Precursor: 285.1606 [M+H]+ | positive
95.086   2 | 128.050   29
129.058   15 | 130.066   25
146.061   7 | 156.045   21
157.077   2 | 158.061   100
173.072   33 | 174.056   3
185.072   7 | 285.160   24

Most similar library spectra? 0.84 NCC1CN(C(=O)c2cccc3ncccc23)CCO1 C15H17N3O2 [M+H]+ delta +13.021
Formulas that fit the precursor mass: C10H20N8S (+0.6 ppm), C8H22FN6O2P (+2.6 ppm), C17H20N2O2 (+3.0 ppm); 22 CHNOPSFCl formulas within 10 ppm
Which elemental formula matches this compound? C17H20N2O2
Suggested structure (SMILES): O=C(NCC1(CO)CCCC1)c1cnc2ccccc2c1
Which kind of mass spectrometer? Bruker timsTOF Pro 2
CE: 40 eV
CCS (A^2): 171.8
